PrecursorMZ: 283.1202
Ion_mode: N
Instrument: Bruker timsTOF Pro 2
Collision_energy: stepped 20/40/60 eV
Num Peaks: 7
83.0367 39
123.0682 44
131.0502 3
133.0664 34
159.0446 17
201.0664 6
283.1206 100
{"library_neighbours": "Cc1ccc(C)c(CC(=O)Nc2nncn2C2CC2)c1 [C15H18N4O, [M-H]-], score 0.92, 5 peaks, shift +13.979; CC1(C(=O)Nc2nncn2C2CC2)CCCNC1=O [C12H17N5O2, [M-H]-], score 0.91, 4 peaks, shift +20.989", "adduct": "[M-H]-", "formula": "C15H16N4O2", "fragments": "159.0446 C10H7O2-, 133.0664 C9H9O-, 123.0682 C5H7N4-, 83.0367 C2H3N4-", "smiles": "O=C(Nc1nncn1C1CC1)C1CCOc2ccccc21"}
